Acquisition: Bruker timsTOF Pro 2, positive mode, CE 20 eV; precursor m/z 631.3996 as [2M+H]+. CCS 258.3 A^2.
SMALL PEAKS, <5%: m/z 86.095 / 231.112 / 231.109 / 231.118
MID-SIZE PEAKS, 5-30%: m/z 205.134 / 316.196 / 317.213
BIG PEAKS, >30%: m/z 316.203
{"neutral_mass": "315.1947", "formula": "C18H25N3O2", "smiles": "C1CCC(=O)N1CC(NC(=O)NCC1CCC1)c1ccccc1", "name": "3-(cyclobutylmethyl)-1-[2-(2-oxopyrrolidin-1-yl)-1-phenylethyl]urea"}
